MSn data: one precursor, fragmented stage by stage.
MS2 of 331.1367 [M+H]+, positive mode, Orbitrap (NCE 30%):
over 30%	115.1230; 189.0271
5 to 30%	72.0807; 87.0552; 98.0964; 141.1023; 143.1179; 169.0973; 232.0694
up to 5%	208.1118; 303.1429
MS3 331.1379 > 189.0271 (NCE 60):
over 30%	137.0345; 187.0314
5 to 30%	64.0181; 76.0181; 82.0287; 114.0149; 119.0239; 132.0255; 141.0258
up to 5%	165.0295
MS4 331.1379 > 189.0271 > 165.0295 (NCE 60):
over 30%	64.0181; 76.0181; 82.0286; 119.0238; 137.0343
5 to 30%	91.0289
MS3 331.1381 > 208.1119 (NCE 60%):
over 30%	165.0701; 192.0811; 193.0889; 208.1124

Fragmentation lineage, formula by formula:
C14H18F3N4O2+ -(C7H14N2O)-> C7H4F3N2O+
Formula: C14H17F3N4O2
Smiles: CC(C)C1C(=O)NCCN1C(=O)Nc1ccc(C(F)(F)F)nc1
